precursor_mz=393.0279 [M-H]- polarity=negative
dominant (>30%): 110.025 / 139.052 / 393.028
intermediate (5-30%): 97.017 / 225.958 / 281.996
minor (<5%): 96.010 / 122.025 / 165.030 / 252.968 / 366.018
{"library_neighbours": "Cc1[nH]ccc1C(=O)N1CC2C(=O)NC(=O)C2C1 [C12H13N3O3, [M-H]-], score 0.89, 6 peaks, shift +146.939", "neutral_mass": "394.0348", "formula": "C15H12Cl2N6O3", "fragments": "139.052 C6H7N2O2-, 122.025 C6H4NO2-, 110.025 C5H4NO2-", "smiles": "O=C1NC(=O)C2CN(C(=O)Nc3cnn(-c4ncc(Cl)cc4Cl)c3)CC12", "instrument": "Bruker timsTOF Pro 2", "collision_energy": "stepped 20/40/60 eV", "ccs": "196.3"}
